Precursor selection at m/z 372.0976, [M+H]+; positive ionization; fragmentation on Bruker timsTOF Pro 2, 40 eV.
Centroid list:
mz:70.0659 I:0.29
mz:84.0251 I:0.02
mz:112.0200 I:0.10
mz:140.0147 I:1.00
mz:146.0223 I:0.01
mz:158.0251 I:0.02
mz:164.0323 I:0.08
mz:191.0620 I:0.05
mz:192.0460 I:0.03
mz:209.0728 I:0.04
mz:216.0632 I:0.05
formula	C16H13F4N3O3
name	5-fluoro-3-(3-{[5-(trifluoromethyl)pyridin-2-yl]oxy}pyrrolidine-1-carbonyl)pyridin-2-ol
smiles	O(c1ccc(C(F)(F)F)cn1)C1CCN(C(=O)c2cc(F)cnc2O)C1
